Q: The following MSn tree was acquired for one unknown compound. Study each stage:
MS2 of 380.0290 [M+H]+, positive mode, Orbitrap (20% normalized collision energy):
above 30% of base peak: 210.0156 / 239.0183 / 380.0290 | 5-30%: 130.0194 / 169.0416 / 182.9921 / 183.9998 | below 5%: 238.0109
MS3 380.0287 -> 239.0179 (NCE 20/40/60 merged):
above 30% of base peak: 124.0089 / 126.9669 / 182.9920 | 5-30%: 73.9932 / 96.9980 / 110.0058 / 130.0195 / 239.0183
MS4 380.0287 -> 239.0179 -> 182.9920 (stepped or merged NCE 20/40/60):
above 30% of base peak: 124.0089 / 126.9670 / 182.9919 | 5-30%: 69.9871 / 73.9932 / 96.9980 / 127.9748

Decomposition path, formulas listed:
C16H15ClN3O2S2+ -(C7H6ClO)-> C9H9N3OS2+ -(C3H4O)-> C6H5N3S2+
formula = C16H14ClN3O2S2
smiles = Cc1cc(Cl)ccc1OC(C)C(=O)Nc1nnc(-c2cccs2)s1
